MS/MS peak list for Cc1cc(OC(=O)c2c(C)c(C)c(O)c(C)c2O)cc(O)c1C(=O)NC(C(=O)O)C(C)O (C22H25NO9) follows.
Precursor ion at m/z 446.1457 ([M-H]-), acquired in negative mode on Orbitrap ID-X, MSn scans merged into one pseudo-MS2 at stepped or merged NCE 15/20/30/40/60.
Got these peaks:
mz,intensity,formula
55.019,26,C3H3O-
100.004,100,C3H2NO3-
105.034,47,C7H5O-
133.066,39,C9H9O-
149.024,22,C8H5O3-
151.076,23,C9H11O2-
177.055,23,C10H9O3-
252.087,17,C12H14NO5-
